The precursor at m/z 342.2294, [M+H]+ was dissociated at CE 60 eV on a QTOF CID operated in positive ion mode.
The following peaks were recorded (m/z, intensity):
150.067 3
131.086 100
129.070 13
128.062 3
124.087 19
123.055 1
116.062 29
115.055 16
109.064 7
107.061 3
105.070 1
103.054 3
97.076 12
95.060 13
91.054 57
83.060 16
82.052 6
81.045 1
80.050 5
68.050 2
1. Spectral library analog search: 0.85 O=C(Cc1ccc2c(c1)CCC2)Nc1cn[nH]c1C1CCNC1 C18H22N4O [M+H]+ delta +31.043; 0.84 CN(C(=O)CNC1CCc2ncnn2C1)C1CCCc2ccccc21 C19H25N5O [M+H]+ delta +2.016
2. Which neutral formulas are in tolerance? C19H27N5O (+1.7 ppm), C19H35NS2 (+3.0 ppm), C13H29F2N5O3 (-5.0 ppm), C14H27F4N5 (+5.5 ppm); 18 CHNOPSFCl formulas within 10 ppm
3. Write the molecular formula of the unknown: C19H27N5O
4. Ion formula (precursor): C19H28N5O+
5. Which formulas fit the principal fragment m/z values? 131.086 C10H11+, 124.087 C6H10N3+, 116.062 C9H8+, 115.055 C9H7+, 91.054 C7H7+
6. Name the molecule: 3-[(2,3-dihydro-1H-inden-5-yl)methyl]-1-[2-(dimethylamino)-2-(1-methyl-1H-pyrazol-4-yl)ethyl]urea
7. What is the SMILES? CN(C)C(CNC(=O)NCc1ccc2c(c1)CCC2)c1cnn(C)c1
